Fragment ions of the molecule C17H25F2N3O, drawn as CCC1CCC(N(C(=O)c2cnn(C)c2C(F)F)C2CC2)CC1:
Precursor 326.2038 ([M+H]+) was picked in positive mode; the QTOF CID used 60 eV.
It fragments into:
strong (>30%): 159.037 [C6H5F2N2O+]
medium (5-30%): 139.031 [C6H4FN2O+] 103.054 111.033 123.056 [C6H7N2O+] 109.040 [C5H5N2O+] 136.051 131.042 [C5H5F2N2+] 69.070 [C5H9+]
weak (<5%): 83.029 80.050 [C5H6N+] 77.038 [C6H5+]
